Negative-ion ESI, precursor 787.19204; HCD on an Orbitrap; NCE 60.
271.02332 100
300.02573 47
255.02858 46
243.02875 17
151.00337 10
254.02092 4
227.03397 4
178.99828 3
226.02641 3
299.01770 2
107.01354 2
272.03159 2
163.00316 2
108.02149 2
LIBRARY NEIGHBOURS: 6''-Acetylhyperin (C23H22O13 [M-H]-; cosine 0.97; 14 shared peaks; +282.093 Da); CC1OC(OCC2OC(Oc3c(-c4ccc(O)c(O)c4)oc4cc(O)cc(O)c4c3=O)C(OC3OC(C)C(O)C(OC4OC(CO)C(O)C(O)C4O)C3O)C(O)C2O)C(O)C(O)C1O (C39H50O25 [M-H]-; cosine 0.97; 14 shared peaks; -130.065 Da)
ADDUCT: [M-H]-
FORMULA: C33H40O22
SMILES: OC1C(O)C(CO)OC(Oc2c(-c3ccc(O)c(O)c3)oc3cc(O)cc(O)c3c2=O)C1OC1OC(CO)C(O)C(O)C1OC1OC(CO)C(O)C(O)C1O
MAIN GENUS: Pisum
